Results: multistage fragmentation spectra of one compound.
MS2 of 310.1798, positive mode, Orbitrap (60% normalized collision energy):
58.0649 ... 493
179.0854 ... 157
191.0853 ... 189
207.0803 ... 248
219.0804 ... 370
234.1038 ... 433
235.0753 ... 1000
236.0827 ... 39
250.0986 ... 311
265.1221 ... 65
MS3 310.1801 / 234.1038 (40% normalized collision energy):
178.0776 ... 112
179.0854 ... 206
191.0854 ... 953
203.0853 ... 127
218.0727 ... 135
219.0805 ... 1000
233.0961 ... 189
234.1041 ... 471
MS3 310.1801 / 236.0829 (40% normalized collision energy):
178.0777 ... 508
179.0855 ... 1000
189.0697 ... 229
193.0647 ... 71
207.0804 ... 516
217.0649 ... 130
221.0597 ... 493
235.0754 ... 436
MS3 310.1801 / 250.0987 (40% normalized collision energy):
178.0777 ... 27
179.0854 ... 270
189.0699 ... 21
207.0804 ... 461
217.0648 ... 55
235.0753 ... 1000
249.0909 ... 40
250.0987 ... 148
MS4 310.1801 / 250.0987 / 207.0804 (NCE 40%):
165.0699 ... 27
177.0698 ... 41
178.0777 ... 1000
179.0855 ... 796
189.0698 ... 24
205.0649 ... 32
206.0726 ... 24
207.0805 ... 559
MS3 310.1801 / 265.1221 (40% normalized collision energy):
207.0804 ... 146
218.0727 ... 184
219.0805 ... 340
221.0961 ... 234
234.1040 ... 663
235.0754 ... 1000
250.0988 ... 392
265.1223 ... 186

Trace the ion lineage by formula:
C20H24NO2+, minus C3H10NO gives C17H14O+
C20H24NO2+, minus C4H12N gives C16H12O2+
C20H24NO2+, minus C3H10N gives C17H14O2+, minus C2H3O gives C15H11O+
C20H24NO2+, minus C2H7N gives C18H17O2+
{"adduct": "[M+H]+", "formula": "C20H23NO2", "smiles": "c12ccc3ccccc3c1c(OC)c(OC)cc2CCN(C)C", "name": "Atherosperminine", "reported_from": "Annona muricata, Fissistigma glaucescens, Atherosperma moschatum"}
